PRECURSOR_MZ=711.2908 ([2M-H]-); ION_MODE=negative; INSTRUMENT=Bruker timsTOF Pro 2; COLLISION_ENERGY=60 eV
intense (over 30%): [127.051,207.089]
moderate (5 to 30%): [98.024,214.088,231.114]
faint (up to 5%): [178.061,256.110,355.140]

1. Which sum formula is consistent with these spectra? C18H20N4O4
2. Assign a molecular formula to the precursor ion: C36H39N8O8-
3. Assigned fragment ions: 231.114 C13H15N2O2-, 214.088 C13H12NO2-, 207.089 C9H11N4O2-, 127.051 C5H7N2O2-, 98.024 C4H4NO2-
4. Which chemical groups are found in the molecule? carboxylic acid, amide, lactam, benzene ring, pyrazole
5. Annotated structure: O=C(O)Cn1ccc(NC(=O)C2CC(=O)N(CCc3ccccc3)C2)n1
